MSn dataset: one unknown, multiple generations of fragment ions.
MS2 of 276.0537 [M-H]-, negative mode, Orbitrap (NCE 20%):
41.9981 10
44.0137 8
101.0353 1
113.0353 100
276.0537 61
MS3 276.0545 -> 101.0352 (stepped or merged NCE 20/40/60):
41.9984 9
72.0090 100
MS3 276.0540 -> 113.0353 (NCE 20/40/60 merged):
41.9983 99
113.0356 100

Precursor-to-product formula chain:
C13H11ClN3O2- -(C10H6ClN)-> C3H5N2O2-
C13H11ClN3O2- -(C9H6ClN)-> C4H5N2O2-
Q: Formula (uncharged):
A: C13H12ClN3O2
Q: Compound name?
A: Necrostatin 2
Q: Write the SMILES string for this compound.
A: CN1C(=O)NC(Cc2c[nH]c3c(Cl)cccc23)C1=O
